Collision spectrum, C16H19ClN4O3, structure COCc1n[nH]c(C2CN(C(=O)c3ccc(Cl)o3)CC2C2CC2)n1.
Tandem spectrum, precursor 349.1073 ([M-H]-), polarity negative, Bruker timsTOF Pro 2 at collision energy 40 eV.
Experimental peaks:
30-100%	221.141 [C11H17N4O-]
5-30%	178.099 [C9H12N3O-] 192.115 [C10H14N3O-] 219.125 [C11H15N4O-] 349.107 [C16H18ClN4O3-]
0-5%	189.115 [C10H13N4-] 191.130 [C10H15N4-] 257.141 [C14H17N4O-]
Ion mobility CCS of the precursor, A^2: 188.0
